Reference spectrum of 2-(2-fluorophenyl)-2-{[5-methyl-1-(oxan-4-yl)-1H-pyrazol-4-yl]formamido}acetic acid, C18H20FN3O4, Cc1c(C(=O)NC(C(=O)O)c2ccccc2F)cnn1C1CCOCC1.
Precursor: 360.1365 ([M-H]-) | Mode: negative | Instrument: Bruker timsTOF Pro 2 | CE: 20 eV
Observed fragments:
- Abundant [over 30%]: 316.146
- Less abundant [5 to 30%]: 296.139 193.098 190.098 102.036
- Low abundance [up to 5%]: 296.132 165.104
